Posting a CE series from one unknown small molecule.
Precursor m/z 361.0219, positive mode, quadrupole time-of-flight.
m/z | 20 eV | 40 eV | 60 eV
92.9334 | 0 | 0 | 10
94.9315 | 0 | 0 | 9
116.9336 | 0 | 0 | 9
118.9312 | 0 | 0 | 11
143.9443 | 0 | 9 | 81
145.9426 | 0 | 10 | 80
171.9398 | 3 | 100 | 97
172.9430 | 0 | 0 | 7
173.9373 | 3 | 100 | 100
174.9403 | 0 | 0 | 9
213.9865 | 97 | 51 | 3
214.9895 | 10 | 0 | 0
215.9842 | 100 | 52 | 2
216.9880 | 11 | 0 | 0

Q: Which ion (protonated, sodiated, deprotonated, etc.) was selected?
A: [M+H]+
Q: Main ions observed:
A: 213.9865 C8H9BrNO+, 171.9398 C5H3BrNO+, 143.9443 C4H3BrN+
Q: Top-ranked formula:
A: C13H17BrN2O3S
Q: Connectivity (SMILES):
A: CC(C)n1cc(Br)cc1C(=O)NC1(C(=O)O)CCSC1
Q: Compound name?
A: 3-[4-bromo-1-(propan-2-yl)-1H-pyrrole-2-amido]thiolane-3-carboxylic acid
